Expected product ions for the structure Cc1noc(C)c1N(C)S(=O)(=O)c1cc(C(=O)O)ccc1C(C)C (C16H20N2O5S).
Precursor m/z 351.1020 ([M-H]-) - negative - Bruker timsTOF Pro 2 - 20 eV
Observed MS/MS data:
[125.0720]=3.6 = C6H9N2O-
[148.0078]=3.7
[162.0676]=2.4 = C10H10O2-
[182.0404]=3.0 = C9H10O2S-
[183.0487]=100.0 = C9H11O2S-
[189.0340]=42.0 = C6H9N2O3S-
[227.0388]=16.3 = C10H11O4S-
[351.1028]=78.2 = C16H19N2O5S-
Collision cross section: 182.0
